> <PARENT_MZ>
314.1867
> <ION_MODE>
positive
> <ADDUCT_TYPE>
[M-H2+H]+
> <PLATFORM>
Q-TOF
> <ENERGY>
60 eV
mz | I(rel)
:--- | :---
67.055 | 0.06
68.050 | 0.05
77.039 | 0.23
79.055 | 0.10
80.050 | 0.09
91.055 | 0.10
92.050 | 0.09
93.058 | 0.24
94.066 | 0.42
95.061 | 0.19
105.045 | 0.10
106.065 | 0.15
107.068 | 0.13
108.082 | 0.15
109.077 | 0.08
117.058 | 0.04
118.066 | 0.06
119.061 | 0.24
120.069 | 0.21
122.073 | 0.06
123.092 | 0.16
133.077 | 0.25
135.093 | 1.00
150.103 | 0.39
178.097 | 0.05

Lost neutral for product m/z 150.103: C10H12O2. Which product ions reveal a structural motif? 77.039 = phenyl. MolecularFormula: C18H25N3O2. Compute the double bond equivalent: 8. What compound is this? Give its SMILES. CC1CCN(C(=O)CN2CC(C)C(=O)Nc3ccccc32)CC1.
